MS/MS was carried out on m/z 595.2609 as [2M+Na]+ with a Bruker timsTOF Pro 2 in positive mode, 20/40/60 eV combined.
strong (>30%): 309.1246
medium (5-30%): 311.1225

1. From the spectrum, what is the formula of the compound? C13H22N2O3S
2. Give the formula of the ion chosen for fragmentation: C26H44N4NaO6S2+
3. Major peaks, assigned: 309.1246 C13H22N2NaO3S+
